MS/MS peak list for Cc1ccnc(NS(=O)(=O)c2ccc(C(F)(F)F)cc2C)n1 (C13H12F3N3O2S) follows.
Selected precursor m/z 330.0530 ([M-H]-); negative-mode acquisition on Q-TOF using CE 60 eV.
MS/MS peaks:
92.0255: 97 = C4H2N3-, 106.0409: 83 = C5H4N3-, 108.0567: 76 = C5H6N3-, 136.9860: 14, 154.0478: 33, 156.9913: 30 = C7H3F2S-, 159.0401: 16, 164.0495: 32, 166.0475: 13, 174.0281: 18, 176.9994: 100 = C7H4F3S-, 178.0471: 17, 184.0367: 52, 184.0568: 11, 199.0486: 10, 204.9935: 63 = C8H4F3OS-
